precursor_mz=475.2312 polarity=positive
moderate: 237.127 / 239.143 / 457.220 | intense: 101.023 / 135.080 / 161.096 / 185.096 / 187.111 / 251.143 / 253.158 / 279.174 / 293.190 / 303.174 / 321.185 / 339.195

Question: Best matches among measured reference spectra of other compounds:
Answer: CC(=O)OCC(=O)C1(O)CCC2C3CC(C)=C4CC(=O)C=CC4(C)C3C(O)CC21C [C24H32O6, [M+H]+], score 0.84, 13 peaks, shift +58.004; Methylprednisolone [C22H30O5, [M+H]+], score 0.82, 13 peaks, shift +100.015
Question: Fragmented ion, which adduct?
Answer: [M+H]+
Question: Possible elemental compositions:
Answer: C19H39FN2O6S2 (+1.2 ppm), C16H32F2N6O8 (-2.2 ppm), C26H34O8 (-3.0 ppm), C21H31N8O3P (-3.7 ppm), C31H27FN4 (+4.1 ppm); 102 CHNOPSFCl formulas within 5 ppm
Question: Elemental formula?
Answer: C26H34O8
Question: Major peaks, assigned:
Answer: 339.195 C22H27O3+; 321.185 C22H25O2+; 303.174 C22H23O+; 253.158 C18H21O+; 251.143 C18H19O+; 185.096 C13H13O+; 161.096 C11H13O+; 135.080 C9H11O+
Question: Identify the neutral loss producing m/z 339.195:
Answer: C4H8O5
Question: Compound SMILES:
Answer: CC1CC2C(C(O)CC3(C)C2CCC3(O)C(=O)COC(=O)CCC(=O)O)C2(C)C=CC(=O)C=C12
Question: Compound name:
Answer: Methylprednisolone hemisuccinate
Question: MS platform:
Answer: Orbitrap ID-X
Question: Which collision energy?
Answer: NCE 20%
